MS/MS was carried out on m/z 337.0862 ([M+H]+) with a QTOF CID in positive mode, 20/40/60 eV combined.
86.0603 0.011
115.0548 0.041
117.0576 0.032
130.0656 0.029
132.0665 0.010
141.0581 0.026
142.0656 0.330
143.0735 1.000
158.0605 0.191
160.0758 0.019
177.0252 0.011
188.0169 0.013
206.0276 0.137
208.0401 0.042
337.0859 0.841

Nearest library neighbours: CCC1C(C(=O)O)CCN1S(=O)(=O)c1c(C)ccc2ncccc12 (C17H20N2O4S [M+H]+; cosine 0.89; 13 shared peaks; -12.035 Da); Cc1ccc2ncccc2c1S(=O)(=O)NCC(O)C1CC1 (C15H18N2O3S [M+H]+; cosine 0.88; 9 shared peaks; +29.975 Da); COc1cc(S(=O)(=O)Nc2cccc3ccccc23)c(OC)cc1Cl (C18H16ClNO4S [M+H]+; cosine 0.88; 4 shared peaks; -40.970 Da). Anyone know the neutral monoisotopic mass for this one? 336.0780. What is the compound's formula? C15H16N2O5S. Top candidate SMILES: Cc1ccc2ncccc2c1S(=O)(=O)N1CCOCC1C(=O)O.
